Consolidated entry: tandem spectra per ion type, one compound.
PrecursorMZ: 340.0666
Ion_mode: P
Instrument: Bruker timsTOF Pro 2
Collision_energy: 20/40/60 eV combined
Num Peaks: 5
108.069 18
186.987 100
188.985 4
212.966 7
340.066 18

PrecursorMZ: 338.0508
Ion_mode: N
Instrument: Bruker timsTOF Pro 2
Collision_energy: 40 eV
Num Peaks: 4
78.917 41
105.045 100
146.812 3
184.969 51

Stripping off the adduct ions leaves 339.0593 from 340.0666 as [M+H]+, 339.0581 from 338.0508 as [M-H]-.
formula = C14H18BrN3O2
fragments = from the [M-H]- precursor, 105.045 C6H5N2-; 78.917 Br-
smiles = Cc1nccc(NC(=O)NC2CCOC2C2CC2)c1Br
